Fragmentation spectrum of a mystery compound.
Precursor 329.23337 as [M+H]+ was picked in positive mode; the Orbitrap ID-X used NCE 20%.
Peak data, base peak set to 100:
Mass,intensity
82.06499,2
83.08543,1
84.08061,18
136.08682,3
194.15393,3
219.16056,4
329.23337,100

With [M+H]+ as the ion type, we get M = 329.23337 - 1.0073 = 328.2261.
With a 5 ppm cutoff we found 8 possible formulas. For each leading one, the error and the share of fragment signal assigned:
C9H26F2N10O +0.6 ppm, 85%
C19H28N4O -0.7 ppm, 100%
C12H25FN10 +4.0 ppm, 90%
C16H29FN4O2 -4.1 ppm, 87%
m/z 194.15393 cannot arise from C12H25FN10, but from C19H28N4O it is readily C12H20NO+.
Going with C19H28N4O here - most fragments fit it, -0.7 ppm off, RDBE 8.
Breaking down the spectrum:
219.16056 C12H19N4+, loss of C7H10O
84.08061 C5H10N+, loss of C14H19N3O; tetrahydropyridinium (piperidine type)
Record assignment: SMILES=O=C(C1CCCCC1)N1CCC(N(c2ccncn2)C2CC2)CC1; formula=C19H28N4O
